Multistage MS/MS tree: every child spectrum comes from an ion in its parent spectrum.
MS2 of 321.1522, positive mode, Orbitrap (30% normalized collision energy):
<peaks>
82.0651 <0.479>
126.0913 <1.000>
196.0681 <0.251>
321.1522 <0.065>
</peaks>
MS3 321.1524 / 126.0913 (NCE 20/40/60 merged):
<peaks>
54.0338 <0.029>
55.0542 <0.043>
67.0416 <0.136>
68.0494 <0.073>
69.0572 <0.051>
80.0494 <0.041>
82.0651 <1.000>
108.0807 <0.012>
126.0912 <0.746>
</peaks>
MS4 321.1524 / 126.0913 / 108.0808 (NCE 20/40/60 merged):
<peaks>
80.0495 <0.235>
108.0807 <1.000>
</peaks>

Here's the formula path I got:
C16H19F2N4O+, minus C9H7F2N3 gives C7H12NO+, minus H2O gives C7H10N+
- Precursor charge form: [M+H]+
- What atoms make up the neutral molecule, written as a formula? C16H18F2N4O
- Assigned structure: O=C(CCC1CCNC1)Nc1cc(-c2cc(F)cc(F)c2)[nH]n1
